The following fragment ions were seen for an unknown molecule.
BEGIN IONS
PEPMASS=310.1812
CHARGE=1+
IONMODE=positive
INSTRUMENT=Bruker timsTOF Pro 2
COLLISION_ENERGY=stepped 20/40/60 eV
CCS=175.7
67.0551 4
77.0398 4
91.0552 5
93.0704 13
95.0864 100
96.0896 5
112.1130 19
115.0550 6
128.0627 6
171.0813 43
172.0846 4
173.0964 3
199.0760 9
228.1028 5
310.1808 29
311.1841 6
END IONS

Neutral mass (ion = [M+H]+): 310.1812 - 1.0073 = 309.1739 Da.
Candidates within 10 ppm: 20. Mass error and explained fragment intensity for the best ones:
C11H25FN5O2P +3.0 ppm, 89%
C20H23NO2 +3.4 ppm, 90%
C10H21F2N7O2 +4.7 ppm, 87%
C15H24ClN5 +6.1 ppm, 88%
C13H20FN7O +8.4 ppm, 86%
Fragment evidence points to C20H23NO2; deviation +3.4 ppm, 10 rings plus double bonds.
Main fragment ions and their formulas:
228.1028 C14H14NO2+, loss of C6H10
199.0760 C13H11O2+, loss of C7H13N
171.0813 C12H11O+, loss of C8H13NO
128.0627 C10H8+, loss of C10H16NO2
115.0550 C9H7+, loss of C11H17NO2
112.1130 C7H14N+, loss of C13H10O2
95.0864 C7H11+, loss of C13H13NO2
93.0704 C7H9+, loss of C13H15NO2
91.0552 C7H7+, loss of C13H17NO2; benzyl/tropylium
Annotation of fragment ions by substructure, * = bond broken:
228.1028 *C(*)NC(=O)Cc1coc2cc3c(cc12)CCC3
199.0760 *C(=O)Cc1coc2cc3c(cc12)CCC3
171.0813 *Cc1coc2cc3c(cc12)CCC3
112.1130 *NC(C1CC1)C1CC1
Result: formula C20H23NO2, SMILES O=C(Cc1coc2cc3c(cc12)CCC3)NC(C1CC1)C1CC1
